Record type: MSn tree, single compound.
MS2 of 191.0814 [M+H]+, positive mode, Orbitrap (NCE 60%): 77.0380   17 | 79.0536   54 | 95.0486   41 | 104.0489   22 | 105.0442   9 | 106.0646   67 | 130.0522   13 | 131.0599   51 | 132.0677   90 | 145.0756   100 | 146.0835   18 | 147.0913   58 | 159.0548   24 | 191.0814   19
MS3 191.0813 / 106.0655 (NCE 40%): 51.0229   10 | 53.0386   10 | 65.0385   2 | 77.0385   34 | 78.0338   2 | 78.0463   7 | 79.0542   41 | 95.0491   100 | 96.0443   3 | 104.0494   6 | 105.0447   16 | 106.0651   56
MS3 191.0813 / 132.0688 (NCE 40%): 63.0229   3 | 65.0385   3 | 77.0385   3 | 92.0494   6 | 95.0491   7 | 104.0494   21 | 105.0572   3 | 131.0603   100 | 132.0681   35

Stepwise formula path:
C10H11N2O2+, minus C2H3O2 gives C8H8N2+
{"formula": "C10H10N2O2", "smiles": "n1(C)c(C)nc2ccc(C(=O)O)cc21"}
